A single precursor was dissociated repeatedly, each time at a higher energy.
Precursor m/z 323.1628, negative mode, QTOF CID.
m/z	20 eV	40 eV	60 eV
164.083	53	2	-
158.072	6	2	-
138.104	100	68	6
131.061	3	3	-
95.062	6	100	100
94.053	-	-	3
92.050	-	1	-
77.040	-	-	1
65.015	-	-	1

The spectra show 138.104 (C7H12N3-) as the strongest signal at low energy, with 95.062 (C5H7N2-) taking its place at high energy.
Question: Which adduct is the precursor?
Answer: [M-H]-
Question: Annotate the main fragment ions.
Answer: 164.083 C8H10N3O-; 138.104 C7H12N3-; 95.062 C5H7N2-
Question: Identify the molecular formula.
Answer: C17H20N6O
Question: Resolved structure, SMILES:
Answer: c1cccc(-n2cc(NC(=O)NC(C)Cc3cc(C)[nH]n3)cn2)c1
